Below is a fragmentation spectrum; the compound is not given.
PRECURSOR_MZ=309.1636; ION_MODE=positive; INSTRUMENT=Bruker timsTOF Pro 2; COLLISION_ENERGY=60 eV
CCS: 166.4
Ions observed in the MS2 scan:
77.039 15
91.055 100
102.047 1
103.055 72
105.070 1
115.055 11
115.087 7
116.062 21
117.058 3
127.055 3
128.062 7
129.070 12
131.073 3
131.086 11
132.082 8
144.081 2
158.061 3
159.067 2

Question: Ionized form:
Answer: [M+H]+
Question: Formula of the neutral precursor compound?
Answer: C16H24N2O2S
Question: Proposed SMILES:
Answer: CC(CS(C)=O)NC(=O)N(C)CC1(c2ccccc2)CC1
Question: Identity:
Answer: 3-(1-methanesulfinylpropan-2-yl)-1-methyl-1-[(1-phenylcyclopropyl)methyl]urea
